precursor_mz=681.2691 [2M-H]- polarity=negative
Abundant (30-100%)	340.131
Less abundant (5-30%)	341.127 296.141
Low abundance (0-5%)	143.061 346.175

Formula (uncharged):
C18H19N3O4
Precursor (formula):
C36H37N6O8-
Structure, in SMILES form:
O=C(c1ccn(-c2ccccc2)n1)N1CC2COCCC2(C(=O)O)C1
Assigned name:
(3aS,7aS)-2-(1-phenyl-1H-pyrazole-3-carbonyl)-octahydropyrano[3,4-c]pyrrole-7a-carboxylic acid
Instrument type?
Bruker timsTOF Pro 2
CE:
40 eV
Collision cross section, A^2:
243.4
